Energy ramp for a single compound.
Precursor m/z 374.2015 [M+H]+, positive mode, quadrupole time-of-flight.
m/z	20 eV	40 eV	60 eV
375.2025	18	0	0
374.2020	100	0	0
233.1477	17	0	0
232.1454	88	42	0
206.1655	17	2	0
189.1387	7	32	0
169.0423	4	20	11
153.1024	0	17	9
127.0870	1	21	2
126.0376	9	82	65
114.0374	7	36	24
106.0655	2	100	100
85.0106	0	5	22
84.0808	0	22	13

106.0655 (C7H8N+) becomes the base peak at high energy, while 374.2020 (C19H28N5OS+) holds that role at low energy.
Formula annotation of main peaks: 232.1454 C13H18N3O+, 206.1655 C12H20N3+, 189.1387 C12H17N2+, 169.0423 C7H9N2OS+, 153.1024 C8H13N2O+, 127.0870 C6H11N2O+, 126.0376 C6H8NS+, 114.0374 C5H8NS+
Which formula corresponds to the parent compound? C19H27N5OS
Any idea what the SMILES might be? Cc1nc(C)c(CNC(=O)NC2CCN(C(C)c3ccncc3)CC2)s1
